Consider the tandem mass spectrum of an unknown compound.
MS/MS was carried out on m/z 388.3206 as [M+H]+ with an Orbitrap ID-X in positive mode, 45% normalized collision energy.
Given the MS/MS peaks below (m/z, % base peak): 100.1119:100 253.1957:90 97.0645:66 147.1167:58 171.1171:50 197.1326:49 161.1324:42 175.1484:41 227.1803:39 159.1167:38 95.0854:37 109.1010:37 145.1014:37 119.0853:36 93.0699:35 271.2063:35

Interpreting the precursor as [M+H]+ gives M = 388.3206 - 1.0073, i.e. 387.3133 Da.
Q: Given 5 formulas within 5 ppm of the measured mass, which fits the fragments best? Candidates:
C25H41NO2 -1.0 ppm, 82%
C18H41N7S -2.8 ppm, 31%
C18H38FN7O +2.9 ppm, 56%
C22H42FNO3 -4.0 ppm, 40%
Looks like C25H41NO2 is the answer: fragments fit, -1.0 ppm, RDBE 6.
Main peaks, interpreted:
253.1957 C19H25+, loss of C6H17NO2
197.1326 C15H17+, loss of C10H25NO2
171.1171 C13H15+, loss of C12H27NO2
161.1324 C12H17+, loss of C13H25NO2
147.1167 C11H15+, loss of C14H27NO2
100.1119 C6H14N+, loss of C19H28O2
97.0645 C6H9O+, loss of C19H33NO
Substructures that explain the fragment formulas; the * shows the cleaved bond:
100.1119 *CCN(CC)CC
97.0645 *C1CCC(=O)C1(*)C
Final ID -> CCN(CC)CCOC1CCC2(C)C(=CCC3C4CCC(=O)C4(C)CCC32)C1 | C25H41NO2
Can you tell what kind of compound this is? Lipids and lipid-like molecules > Steroids and steroid derivatives > Androstane steroids
